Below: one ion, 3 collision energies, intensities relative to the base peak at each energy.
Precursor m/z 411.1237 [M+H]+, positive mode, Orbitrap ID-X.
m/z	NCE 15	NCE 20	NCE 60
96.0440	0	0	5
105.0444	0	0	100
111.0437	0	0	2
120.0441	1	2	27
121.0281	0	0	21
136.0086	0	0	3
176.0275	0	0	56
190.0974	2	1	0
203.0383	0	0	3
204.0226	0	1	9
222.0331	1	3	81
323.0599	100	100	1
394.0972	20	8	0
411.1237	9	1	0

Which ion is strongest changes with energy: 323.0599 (C16H11N4O2S+) at the low end, 105.0444 (C6H5N2+) at the high end.
Determine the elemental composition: C19H18N6O3S
Report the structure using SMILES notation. NC(=O)CCNC(=O)c1ccc(NC(=O)c2csc(Nc3ccccn3)n2)cc1
